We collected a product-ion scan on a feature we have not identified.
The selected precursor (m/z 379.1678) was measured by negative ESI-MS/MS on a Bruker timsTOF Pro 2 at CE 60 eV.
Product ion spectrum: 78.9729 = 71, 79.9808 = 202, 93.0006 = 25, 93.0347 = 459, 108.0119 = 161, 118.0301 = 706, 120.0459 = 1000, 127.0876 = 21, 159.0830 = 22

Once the [M-H]- adduct is accounted for, M = 379.1678 + 1.0073 = 380.1751 Da.
formula_candidates=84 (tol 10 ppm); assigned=C19H28N2O4S; error=-5.0 ppm; rdbe=7
Product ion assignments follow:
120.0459 C7H6NO-, loss of C12H21NO3S
118.0301 C7H4NO-, loss of C12H23NO3S
108.0119 C2H6NO2S-, loss of C17H21NO2
93.0347 C6H5O-, loss of C13H22N2O3S
79.9808 H2NO2S-, loss of C19H25NO2
Assign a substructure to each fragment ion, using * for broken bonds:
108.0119 *N(*)S(=O)(=O)CC
93.0347 *Oc1ccccc1*
Hit: N-(2,2-dimethyl-3,4-dihydro-2H-1-benzopyran-4-yl)-1-(ethanesulfonyl)piperidine-4-carboxamide, C19H28N2O4S, CCS(=O)(=O)N1CCC(C(=O)NC2CC(C)(C)Oc3ccccc32)CC1
